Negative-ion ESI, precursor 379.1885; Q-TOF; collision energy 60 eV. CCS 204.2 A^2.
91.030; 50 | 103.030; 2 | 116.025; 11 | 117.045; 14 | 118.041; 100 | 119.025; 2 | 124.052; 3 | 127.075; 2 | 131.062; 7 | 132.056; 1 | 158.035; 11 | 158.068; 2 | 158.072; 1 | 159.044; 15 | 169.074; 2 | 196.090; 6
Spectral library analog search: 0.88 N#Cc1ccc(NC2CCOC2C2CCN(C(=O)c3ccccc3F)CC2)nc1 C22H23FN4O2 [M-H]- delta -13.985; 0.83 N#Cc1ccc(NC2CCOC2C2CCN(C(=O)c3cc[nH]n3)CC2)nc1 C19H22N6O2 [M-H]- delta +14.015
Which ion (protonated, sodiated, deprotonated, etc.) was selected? [M-H]-
Empirical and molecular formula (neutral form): C20H24N6O2
Assigned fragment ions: 118.041 C6H4N3-, 117.045 C7H5N2-, 91.030 C5H3N2-
Which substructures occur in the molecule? amide; nitrile; pyridine; piperidine; imidazole
Identify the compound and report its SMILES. Cn1cnc(C(=O)N2CCC(C3OCCC3Nc3ccc(C#N)cn3)CC2)c1
